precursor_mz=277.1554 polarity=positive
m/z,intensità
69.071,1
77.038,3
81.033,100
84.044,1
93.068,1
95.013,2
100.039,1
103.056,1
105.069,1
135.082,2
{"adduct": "[M+H-H2O]+", "formula": "C15H22N2O4", "precursor_ion": "C15H21N2O3+", "fragments": "81.033 C5H5O+", "smiles": "C(c1ccco1)N1CC(C(=O)NCC(C)(O)CC)CC1=O", "instrument": "Bruker timsTOF Pro 2", "collision_energy": "60 eV", "ccs": "160.1"}
